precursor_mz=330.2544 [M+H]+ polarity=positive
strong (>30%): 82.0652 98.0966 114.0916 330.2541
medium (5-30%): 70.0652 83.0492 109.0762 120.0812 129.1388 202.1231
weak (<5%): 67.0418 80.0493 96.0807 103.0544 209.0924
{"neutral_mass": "329.2467", "formula": "C20H31N3O", "smiles": "CC1CC1C(=O)NC(CN(C)C1CCN(C)CC1)c1ccccc1", "instrument": "Bruker timsTOF Pro 2", "collision_energy": "stepped 20/40/60 eV", "ccs": "189.1"}
